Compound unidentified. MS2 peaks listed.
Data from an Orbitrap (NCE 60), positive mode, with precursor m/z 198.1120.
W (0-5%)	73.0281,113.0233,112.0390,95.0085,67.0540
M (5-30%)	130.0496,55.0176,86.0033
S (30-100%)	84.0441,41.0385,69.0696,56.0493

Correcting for [M+H]+, the parent compound comes out at 198.1120 - 1.0073 = 197.1047 Da.
Neutral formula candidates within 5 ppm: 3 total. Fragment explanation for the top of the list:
C8H17F2NS -1.3 ppm, 53%
C5H16ClN5O +2.0 ppm, 0%
C10H15NO3 -2.4 ppm, 97%
In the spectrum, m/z 84.0441 is attributed to C4H6NO+ from C10H15NO3, which C8H17F2NS cannot reproduce.
Looks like C10H15NO3 is the answer: fragments fit, -2.4 ppm, RDBE 4.
Observed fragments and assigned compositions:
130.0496 C5H8NO3+, loss of C5H8
84.0441 C4H6NO+, loss of C6H10O2
73.0281 C3H5O2+, loss of C7H11NO
69.0696 C5H9+, loss of C5H7NO3
56.0493 C3H6N+, loss of C7H10O3
55.0176 C3H3O+, loss of C7H13NO2
41.0385 C3H5+, loss of C7H11NO3
Which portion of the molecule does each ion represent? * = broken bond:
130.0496 *N1CC(C(=O)O)CC1=O
84.0441 *C1CC(=O)N(*)C1
69.0696 *C1CCCC1
Confirmed: O=C(O)C1CC(=O)N(C2CCCC2)C1 (C10H15NO3).
